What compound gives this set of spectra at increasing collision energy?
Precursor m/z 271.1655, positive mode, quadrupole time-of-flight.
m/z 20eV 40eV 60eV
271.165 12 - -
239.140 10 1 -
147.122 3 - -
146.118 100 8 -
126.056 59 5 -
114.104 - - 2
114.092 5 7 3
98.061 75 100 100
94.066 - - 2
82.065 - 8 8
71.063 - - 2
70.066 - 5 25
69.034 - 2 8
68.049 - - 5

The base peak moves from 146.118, C7H16NO2+, at the lowest energy to 98.061, C5H8NO+, at the highest.
- Adduct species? [M+H]+
- Neutral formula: C13H22N2O4
- Tentative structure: COCC1CC(OC)CN1C(=O)CN1CCCC1=O
